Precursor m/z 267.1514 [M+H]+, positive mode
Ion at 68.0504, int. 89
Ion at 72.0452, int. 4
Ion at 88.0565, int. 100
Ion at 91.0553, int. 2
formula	C14H19FN2O2
fragments	88.0565 C4H7FN+, 72.0452 C3H6NO+, 68.0504 C4H6N+
smiles	Cc1ccccc1OCCNC(=O)C1CC(F)CN1
name	(2R,4S)-4-fluoro-N-[2-(2-methylphenoxy)ethyl]pyrrolidine-2-carboxamide
instrument	Bruker timsTOF Pro 2
collision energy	60 eV
ccs	157.2
